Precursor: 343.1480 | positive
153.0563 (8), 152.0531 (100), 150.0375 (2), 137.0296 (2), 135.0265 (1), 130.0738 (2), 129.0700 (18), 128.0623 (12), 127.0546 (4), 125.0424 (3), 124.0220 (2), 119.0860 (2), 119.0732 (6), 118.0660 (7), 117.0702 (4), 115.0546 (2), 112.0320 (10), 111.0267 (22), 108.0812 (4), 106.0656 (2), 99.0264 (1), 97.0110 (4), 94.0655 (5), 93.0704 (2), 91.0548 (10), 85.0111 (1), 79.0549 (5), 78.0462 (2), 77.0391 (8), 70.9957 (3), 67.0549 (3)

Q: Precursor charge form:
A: [M+H]+
Q: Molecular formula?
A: C19H22N2O2S
Q: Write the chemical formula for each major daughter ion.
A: 152.0531 C8H10NS+, 129.0700 C10H9+, 128.0623 C10H8+
Q: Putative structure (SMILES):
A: O=C(NCc1nc2c(s1)CCCC2)C1(O)CCc2ccccc2C1
Q: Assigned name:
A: 2-hydroxy-N-[(4,5,6,7-tetrahydro-1,3-benzothiazol-2-yl)methyl]-1,2,3,4-tetrahydronaphthalene-2-carboxamide
Q: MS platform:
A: Bruker timsTOF Pro 2
Q: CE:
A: 60 eV
Q: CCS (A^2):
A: 185.9
